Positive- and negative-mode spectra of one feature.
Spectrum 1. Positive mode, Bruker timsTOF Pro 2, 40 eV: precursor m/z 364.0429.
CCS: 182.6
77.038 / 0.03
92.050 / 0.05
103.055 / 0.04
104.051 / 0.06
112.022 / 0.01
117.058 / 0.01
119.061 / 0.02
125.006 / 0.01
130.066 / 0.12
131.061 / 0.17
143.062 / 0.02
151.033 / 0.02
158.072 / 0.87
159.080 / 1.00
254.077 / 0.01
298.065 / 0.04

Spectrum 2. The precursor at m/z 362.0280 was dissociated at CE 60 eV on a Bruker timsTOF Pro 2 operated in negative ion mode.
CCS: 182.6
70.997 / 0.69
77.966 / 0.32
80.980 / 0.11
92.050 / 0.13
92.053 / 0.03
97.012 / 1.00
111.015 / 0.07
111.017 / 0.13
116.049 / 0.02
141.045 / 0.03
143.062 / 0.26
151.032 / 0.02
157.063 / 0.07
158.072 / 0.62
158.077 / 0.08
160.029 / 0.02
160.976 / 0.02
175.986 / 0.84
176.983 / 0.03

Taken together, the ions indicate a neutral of 363.0356 from 364.0429 as [M+H]+, 363.0353 from 362.0280 as [M-H]-.
Suggest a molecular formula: C15H13N3O4S2. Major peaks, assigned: from the [M-H]- precursor, 175.986 C5H6NO2S2-, 158.072 C9H8N3-, 143.062 C9H7N2-, 97.012 C5H5S-, 77.966 NO2S-. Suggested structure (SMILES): Cc1cc(S(=O)(=O)Nc2ccn(-c3ccccc3)n2)sc1C(=O)O.
